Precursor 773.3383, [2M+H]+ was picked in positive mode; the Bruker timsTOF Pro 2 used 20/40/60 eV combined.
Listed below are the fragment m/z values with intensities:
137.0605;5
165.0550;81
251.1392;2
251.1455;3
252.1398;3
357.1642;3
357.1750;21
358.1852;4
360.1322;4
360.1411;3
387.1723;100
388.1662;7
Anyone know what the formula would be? C21H23FN2O4. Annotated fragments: 165.0550 C9H9O3+. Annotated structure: COc1cc(OC)cc(C(=O)N2CCN(C(=O)Cc3cccc(F)c3)CC2)c1.
